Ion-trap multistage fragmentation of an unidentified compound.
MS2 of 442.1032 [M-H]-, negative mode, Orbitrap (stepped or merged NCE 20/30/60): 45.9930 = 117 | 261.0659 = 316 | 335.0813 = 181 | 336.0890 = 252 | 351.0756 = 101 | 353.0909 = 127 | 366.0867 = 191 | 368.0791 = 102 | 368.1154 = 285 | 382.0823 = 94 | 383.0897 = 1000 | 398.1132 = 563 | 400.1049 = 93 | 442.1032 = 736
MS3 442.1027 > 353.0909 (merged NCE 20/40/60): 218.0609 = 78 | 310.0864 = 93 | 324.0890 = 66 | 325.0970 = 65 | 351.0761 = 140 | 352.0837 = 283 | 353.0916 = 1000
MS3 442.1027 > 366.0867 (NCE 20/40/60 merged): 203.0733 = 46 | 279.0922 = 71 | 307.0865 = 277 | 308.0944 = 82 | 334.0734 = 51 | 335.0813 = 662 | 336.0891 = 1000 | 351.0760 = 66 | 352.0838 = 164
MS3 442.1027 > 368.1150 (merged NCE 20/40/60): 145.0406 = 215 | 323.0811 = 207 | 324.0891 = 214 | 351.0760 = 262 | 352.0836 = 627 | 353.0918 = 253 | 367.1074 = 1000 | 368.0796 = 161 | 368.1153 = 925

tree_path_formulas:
C24H16N3O6- -(C2H4O3)-> C22H12N3O3-
C24H16N3O6- -(CNO3)-> C23H16N2O3-
1. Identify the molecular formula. C24H17N3O6
2. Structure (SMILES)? COc1ccc2nc(C=Cc3cccc([N+](=O)[O-])c3)n(-c3ccc(C(=O)O)cc3)c(=O)c2c1
3. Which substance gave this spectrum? QNZ46
